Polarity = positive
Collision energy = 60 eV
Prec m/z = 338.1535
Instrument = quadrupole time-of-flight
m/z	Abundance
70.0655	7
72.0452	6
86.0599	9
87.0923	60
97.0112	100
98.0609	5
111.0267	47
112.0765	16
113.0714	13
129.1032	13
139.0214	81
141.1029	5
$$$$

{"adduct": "[M+H]+", "formula": "C16H23N3O3S", "smiles": "CC(=O)N1CCN(C(=O)CCNC(=O)CCc2ccsc2)CC1"}
